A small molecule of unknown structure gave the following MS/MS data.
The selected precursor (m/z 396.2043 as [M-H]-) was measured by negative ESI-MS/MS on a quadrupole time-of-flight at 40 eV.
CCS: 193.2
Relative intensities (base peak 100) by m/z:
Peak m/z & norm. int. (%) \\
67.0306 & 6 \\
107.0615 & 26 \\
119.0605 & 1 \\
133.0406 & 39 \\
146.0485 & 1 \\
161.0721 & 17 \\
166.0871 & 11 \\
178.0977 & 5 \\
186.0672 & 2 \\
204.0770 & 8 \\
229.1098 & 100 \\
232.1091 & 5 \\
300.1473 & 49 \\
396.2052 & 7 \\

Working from [M-H]-: M = 396.2043 + 1.0073 = 397.2116 Da.
Exam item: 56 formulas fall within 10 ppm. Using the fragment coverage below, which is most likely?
C21H27N5O3 +0.5 ppm, 100%
C18H28FN5O4 -2.4 ppm, 100%
C16H28ClN9O +2.6 ppm, 100%
Candidate C21H27N5O3 preferred (+0.5 ppm, RDBE 11); candidates such as C18H28FN5O4 achieve the same coverage only with more heteroatom kinds.
Explained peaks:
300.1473 C15H18N5O2-, loss of C6H8O
229.1098 C12H13N4O-, loss of C9H13NO2
204.0770 C10H10N3O2-, loss of C11H16N2O
178.0977 C9H12N3O-, loss of C12H14N2O2
166.0871 C9H12NO2-, loss of C12H14N4O
161.0721 C9H9N2O-, loss of C12H17N3O2
133.0406 C7H5N2O-, loss of C14H21N3O2
107.0615 C6H7N2-, loss of C15H19N3O3
67.0306 C3H3N2-, loss of C18H23N3O3
The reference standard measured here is 2-(cyclopentylformamido)-N-{3-[2-(1H-pyrazol-1-yl)propanamido]phenyl}propanamide, C21H27N5O3, CC(NC(=O)C1CCCC1)C(=O)Nc1cccc(NC(=O)C(C)n2cccn2)c1.
